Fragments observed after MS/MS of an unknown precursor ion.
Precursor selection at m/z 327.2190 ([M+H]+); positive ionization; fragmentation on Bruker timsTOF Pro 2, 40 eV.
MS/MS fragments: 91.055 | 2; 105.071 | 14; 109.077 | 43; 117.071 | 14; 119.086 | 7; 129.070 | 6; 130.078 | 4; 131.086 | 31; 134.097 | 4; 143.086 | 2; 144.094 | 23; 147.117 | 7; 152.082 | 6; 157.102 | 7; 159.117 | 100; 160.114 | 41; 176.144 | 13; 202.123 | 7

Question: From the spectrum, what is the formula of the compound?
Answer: C19H26N4O
Question: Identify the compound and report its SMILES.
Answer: CC(C)c1cccc2c1CCN(C(=O)NCCc1ccnn1C)C2
Question: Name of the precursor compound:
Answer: N-[2-(1-methyl-1H-pyrazol-5-yl)ethyl]-5-(propan-2-yl)-1,2,3,4-tetrahydroisoquinoline-2-carboxamide
